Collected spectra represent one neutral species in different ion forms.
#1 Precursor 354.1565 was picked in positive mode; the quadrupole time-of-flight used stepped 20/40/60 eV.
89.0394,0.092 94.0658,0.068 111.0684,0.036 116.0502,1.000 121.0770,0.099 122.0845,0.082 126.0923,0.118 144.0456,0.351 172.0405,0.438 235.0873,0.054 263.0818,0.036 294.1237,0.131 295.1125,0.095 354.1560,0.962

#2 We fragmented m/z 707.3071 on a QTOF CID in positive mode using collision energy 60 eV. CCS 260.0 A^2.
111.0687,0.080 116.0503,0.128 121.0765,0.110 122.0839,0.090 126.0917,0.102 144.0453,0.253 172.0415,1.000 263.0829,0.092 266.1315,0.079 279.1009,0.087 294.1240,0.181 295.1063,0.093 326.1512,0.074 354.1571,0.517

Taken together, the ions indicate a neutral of 353.1492 from 354.1565 as [M+H]+; 353.1499 from 707.3071 as [2M+H]+.
{"formula": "C18H19N5O3", "fragments": "from the [M+H]+ precursor, 172.0405 C10H6NO2+; 144.0456 C9H6NO+; 122.0845 C7H10N2+; 121.0770 C7H9N2+; 116.0502 C8H6N+", "smiles": "COC1CN(C(=O)c2cc(O)nc3ccccc23)CC1c1cn(C)nn1"}
